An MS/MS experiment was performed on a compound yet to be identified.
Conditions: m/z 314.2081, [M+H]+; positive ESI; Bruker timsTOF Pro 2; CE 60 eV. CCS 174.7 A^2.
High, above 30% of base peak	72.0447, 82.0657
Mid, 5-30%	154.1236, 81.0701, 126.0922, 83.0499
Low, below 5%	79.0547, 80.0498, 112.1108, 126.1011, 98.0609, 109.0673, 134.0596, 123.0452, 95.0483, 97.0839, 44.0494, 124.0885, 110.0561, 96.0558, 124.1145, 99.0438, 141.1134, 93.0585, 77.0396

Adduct [M+H]+ -> M = 314.2081 - 1.0073 = 313.2008 Da
Elemental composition C15H27N3O4 (+2.1 ppm, RDBE 4), picked from 15 formulas within 10 ppm.
Peak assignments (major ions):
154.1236 C9H16NO+, loss of C6H12N2O3
126.0922 C7H12NO+, loss of C8H16N2O3
112.1108 C7H14N+, loss of C8H14N2O4
83.0499 C5H7O+, loss of C10H21N3O3
82.0657 C5H8N+, loss of C10H20N2O4
81.0701 C6H9+, loss of C9H19N3O4
80.0498 C5H6N+, loss of C10H22N2O4
79.0547 C6H7+, loss of C9H21N3O4
72.0447 C3H6NO+, loss of C12H22N2O3
Everything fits CN(C)C(=O)CC1CCN(C(=O)NCC2COCCO2)CC1, a C15H27N3O4 molecule.
Heads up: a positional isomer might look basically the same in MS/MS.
